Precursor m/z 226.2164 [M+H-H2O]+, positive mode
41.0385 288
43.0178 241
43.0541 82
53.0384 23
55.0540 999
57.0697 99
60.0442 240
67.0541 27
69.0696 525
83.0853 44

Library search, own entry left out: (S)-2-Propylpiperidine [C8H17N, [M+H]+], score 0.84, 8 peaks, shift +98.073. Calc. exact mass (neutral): 243.2198. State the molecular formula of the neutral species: C14H29NO2. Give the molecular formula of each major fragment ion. 83.0853 C6H11+; 69.0696 C5H9+; 60.0442 C2H6NO+; 57.0697 C4H9+; 55.0540 C4H7+; 43.0541 C3H7+; 43.0178 C2H3O+; 41.0385 C3H5+. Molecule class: Organooxygen compounds / Alcohols and polyols. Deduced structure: CC(=O)NCCCCCCCCCC(C)(C)O. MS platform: Orbitrap ID-X. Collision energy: NCE 60%.
